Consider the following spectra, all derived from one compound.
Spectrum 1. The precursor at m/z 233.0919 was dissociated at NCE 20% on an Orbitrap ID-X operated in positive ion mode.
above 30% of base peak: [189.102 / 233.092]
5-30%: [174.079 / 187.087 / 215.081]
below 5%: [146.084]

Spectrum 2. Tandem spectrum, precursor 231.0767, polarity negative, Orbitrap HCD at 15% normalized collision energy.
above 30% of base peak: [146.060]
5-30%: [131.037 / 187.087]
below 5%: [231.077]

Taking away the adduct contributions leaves 232.0846 from 233.0919 as [M+H]+; 232.0840 from 231.0767 as [M-H]-.
Neutral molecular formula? C12H12N2O3. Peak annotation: from the [M+H]+ precursor, 215.081 C12H11N2O2+, 189.102 C11H13N2O+, 187.087 C11H11N2O+, 174.079 C10H10N2O+. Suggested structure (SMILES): COc1ccc(-n2nc(C(=O)O)cc2C)cc1. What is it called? 1-(4-methoxyphenyl)-5-methyl-1H-pyrazole-3-carboxylic acid.
